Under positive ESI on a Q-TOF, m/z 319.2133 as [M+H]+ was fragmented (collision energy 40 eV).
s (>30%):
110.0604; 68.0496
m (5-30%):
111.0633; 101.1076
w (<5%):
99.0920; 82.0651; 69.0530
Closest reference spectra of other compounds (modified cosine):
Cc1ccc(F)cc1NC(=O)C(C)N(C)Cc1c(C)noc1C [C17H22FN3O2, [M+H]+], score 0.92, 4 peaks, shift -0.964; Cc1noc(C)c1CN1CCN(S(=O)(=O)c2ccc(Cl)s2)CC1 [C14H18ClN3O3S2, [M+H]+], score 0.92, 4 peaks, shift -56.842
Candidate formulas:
C17H26N4O2 (+1.4 ppm), C14H27FN4O3 (-2.2 ppm), C12H26F4N4O (+5.5 ppm), C10H23FN10O (+6.3 ppm), C14H30N4O2S (-9.2 ppm); 15 CHNOPSFCl formulas within 10 ppm
Which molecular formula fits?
C17H26N4O2
Major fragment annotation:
110.0604 C6H8NO+; 101.1076 C5H13N2+; 99.0920 C5H11N2+; 68.0496 C4H6N+
Resolved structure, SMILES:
Cc1noc(C)c1CN1CCN(Cc2c(C)noc2C)C(C)C1
Putative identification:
(2S)-1,4-bis[(3,5-dimethyl-1,2-oxazol-4-yl)methyl]-2-methylpiperazine
